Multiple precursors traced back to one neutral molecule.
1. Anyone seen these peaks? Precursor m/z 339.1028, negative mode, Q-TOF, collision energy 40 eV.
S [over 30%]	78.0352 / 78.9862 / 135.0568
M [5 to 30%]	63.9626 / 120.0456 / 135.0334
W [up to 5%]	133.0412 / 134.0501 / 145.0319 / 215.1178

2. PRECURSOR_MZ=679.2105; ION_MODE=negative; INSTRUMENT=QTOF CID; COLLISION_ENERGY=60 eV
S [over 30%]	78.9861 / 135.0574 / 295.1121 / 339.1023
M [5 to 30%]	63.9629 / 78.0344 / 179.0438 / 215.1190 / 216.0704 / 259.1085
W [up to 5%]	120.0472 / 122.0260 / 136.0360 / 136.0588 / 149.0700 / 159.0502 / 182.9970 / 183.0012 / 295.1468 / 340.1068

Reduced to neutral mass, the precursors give 340.1101 from 339.1028 as [M-H]-, 340.1089 from 679.2105 as [2M-H]-.
1. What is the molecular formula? C15H20N2O5S
2. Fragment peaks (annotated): from the [2M-H]- precursor, 339.1023 C15H19N2O5S-, 295.1121 C14H19N2O3S-, 135.0574 C7H7N2O-, 78.9861 CH3O2S-, 78.0344 C5H4N-
3. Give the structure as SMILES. c1(C(=O)N(C)C2CCCCC2S(C)(=O)=O)ccc(C(=O)O)nc1
